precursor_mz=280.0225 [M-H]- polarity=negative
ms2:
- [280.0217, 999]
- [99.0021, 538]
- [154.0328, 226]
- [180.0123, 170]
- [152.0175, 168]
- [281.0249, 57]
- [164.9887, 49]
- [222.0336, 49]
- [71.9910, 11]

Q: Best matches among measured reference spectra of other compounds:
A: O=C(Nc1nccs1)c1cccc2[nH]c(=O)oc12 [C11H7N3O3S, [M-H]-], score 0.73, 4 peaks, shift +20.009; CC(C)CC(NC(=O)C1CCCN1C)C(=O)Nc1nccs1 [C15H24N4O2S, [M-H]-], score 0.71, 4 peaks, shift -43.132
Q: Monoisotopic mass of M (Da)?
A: 281.0293
Q: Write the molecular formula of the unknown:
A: C11H11N3O2S2
Q: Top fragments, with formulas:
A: 180.0123 C8H6NO2S-, 164.9887 C7H3NO2S-, 154.0328 C7H8NOS-, 152.0175 C7H6NOS-, 99.0021 C3H3N2S-
Q: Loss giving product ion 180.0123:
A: C3H4N2S
Q: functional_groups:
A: amide, thiophene, thiazole
Q: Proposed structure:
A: CN(CC(=O)Nc1nccs1)C(=O)c1ccsc1
Q: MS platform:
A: Bruker timsTOF Pro 2
Q: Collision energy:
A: 20 eV
Q: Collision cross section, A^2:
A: 162.3
